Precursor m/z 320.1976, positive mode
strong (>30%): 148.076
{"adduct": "[M+H]+", "candidate_formulas": "C17H25N3O3 (+2.3 ppm), C17H25F4N (-6.2 ppm), C12H25F4N3O2 (+6.4 ppm); 17 CHNOPSFCl formulas within 10 ppm", "formula": "C17H25N3O3", "smiles": "COCCN1CCCN(C(=O)c2ccc(N(C)C)cc2)CC1=O", "instrument": "Bruker timsTOF Pro 2", "collision_energy": "20 eV", "ccs": "175.2"}
